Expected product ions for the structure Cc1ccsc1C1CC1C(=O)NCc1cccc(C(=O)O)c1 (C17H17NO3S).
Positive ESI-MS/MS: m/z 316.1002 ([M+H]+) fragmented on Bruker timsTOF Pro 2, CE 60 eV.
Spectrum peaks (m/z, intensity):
77.0395 / 65.8 [C6H5+], 79.0550 / 25.3 [C6H7+], 89.0393 / 20.4 [C7H5+], 91.0548 / 30.2 [C7H7+], 93.0699 / 3.2 [C7H9+], 97.0115 / 21.5 [C5H5S+], 103.0550 / 11.5 [C8H7+], 104.0622 / 7.3, 107.0499 / 35.3 [C7H7O+], 111.0275 / 4.1 [C6H7S+]
117.0344 / 5.9 [C8H5O+], 119.0494 / 3.4 [C8H7O+], 122.0194 / 9.2 [C7H6S+], 131.0503 / 10.4 [C9H7O+], 132.0570 / 7.4 [C9H8O+], 135.0448 / 100.0 [C8H7O2+], 137.0426 / 15.6 [C8H9S+], 150.0144 / 16.3 [C8H6OS+], 165.0705 / 6.3, 178.0777 / 5.0
Collision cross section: 172.4
